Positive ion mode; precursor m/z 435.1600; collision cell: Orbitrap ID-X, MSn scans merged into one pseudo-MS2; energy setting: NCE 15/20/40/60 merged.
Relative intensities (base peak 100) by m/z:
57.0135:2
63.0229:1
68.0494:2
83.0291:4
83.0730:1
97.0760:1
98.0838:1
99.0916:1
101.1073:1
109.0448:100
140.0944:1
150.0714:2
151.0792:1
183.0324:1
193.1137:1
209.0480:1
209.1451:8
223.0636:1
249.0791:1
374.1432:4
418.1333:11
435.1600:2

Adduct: [M+H]+
Candidate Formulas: C21H24ClFN4O3 (+1.4 ppm), C14H26F3N4O6P (-3.4 ppm), C27H19FN4O (-3.6 ppm); 105 CHNOPSFCl formulas within 5 ppm
Formula: C21H24ClFN4O3
Fragments: 418.1333 C21H22ClFN3O3+; 374.1432 C20H22ClFN3O+; 209.1451 C12H18FN2+; 109.0448 C7H6F+
Diagnostic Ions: 109.0448 = fluorobenzyl
Smiles: CC1CN(Cc2ccc(F)cc2)CCN1C(=O)COc1ccc(Cl)cc1NC(N)=O
